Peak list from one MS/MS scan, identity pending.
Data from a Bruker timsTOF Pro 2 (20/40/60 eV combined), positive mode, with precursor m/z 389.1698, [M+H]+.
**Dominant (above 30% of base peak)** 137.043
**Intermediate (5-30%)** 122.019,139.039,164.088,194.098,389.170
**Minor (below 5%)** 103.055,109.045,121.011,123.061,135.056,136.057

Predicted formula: C21H25FN2O2S. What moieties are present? amide; tertiary amine; thioether; benzene ring; morpholine; aryl fluoride. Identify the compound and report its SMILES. CSc1ccc(CN(C)C(=O)CN2CCOC(c3ccc(F)cc3)C2)cc1.
